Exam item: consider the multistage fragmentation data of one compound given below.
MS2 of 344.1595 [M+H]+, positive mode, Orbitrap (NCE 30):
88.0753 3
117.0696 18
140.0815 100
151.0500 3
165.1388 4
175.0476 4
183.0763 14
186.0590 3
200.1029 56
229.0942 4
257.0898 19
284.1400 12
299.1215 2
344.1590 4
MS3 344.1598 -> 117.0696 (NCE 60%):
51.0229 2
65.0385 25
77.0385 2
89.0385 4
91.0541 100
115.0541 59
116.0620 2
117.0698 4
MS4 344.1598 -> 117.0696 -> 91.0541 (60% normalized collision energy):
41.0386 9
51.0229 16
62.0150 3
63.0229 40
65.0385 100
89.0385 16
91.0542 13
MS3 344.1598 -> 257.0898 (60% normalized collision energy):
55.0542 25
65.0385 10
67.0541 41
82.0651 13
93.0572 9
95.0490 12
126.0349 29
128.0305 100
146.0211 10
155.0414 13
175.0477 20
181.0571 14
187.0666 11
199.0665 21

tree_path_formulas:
C18H22N3O4+ -(C9H13N3O4)-> C9H9+ -(C2H2)-> C7H7+
1. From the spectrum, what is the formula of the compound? C18H21N3O4
2. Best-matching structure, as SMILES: COC(=O)C(Cc1c[nH]n(C)c1=O)NC(=O)C1Cc2ccccc2C1
